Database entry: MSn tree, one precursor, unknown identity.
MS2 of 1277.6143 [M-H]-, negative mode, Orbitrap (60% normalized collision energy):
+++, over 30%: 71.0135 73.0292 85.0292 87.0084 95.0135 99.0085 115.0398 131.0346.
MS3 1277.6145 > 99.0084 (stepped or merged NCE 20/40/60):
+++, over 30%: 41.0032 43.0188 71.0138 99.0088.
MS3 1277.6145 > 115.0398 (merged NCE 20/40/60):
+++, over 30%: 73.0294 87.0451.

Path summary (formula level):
C61H97O28- -(C57H94O25)-> C4H3O3-
C61H97O28- -(C56H90O25)-> C5H7O3-
- Composition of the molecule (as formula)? C61H98O28
- Structural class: Prenol lipids / Terpene glycosides
- Tentative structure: O(C(C)=O)C1CC2(C)C3(C)CCC4C(C)(C)C(OC5OC(C(=O)O)C(O)C(OC6OC(CO)C(O)C(O)C6OC6OC(C)C(O)C(O)C6OC6OCC(O)(CO)C6O)C5OC5OC(CO)C(O)C(O)C5O)CCC4(C)C3CCC23OCC12CCC(C)(C)CC23
